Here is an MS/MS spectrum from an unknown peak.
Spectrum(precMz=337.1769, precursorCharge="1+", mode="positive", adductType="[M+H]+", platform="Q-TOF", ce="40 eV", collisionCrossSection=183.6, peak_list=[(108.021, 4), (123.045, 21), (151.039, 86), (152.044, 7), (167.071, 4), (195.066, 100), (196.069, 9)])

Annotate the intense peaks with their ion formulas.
195.066 C10H11O4+, 167.071 C9H11O3+, 151.039 C8H7O3+, 123.045 C7H7O2+
Formula:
C17H24N2O5
What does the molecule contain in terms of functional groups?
amide; alcohol; methoxy; tertiary amine; benzene ring; piperazine; morpholine
Structure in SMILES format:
COc1ccc(C(=O)N2CCN3CCOCC3C2)cc1OCCO
